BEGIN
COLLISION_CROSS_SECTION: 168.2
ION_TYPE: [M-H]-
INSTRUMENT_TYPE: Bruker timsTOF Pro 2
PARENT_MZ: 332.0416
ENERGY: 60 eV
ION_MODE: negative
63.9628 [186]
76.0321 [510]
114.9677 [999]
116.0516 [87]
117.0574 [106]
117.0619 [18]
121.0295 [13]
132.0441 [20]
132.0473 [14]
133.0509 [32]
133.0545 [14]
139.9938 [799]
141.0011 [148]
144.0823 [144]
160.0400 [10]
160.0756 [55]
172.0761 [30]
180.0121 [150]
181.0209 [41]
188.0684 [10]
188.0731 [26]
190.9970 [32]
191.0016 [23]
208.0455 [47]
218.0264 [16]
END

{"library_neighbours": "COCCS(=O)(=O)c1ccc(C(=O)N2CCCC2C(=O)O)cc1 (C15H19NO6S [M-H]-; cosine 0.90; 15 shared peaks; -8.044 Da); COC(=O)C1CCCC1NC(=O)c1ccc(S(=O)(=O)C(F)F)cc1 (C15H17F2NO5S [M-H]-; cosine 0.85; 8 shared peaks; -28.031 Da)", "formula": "C13H13F2NO5S", "fragments": "139.9938 C6H4O2S-, 114.9677 CHF2O2S-, 76.0321 C6H4-", "name": "(2S)-1-(4-difluoromethanesulfonylbenzoyl)pyrrolidine-2-carboxylic acid", "smiles": "C(=O)(c1ccc(S(=O)(=O)C(F)F)cc1)N1CCCC1C(=O)O"}
